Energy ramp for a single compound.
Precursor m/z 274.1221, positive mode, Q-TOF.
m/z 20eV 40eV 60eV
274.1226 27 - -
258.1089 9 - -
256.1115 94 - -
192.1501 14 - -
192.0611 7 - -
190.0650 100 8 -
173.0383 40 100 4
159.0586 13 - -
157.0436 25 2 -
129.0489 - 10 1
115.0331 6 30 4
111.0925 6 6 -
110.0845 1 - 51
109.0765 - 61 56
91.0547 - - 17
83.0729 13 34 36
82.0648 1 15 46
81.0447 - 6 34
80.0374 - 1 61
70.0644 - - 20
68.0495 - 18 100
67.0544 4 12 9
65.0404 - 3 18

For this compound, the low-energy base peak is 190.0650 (C6H12N3O2S+) and the high-energy base peak is 68.0495 (C4H6N+).
{"adduct": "[M+H]+", "fragments": "256.1115 C11H18N3O2S+, 190.0650 C6H12N3O2S+, 173.0383 C6H9N2O2S+, 157.0436 C6H9N2OS+, 115.0331 C4H7N2S+, 110.0845 C6H10N2+, 109.0765 C6H9N2+, 83.0729 C5H9N+", "formula": "C11H19N3O3S", "smiles": "CCn1cc(S(=O)(=O)NC2CC(C)(O)C2)nc1C"}
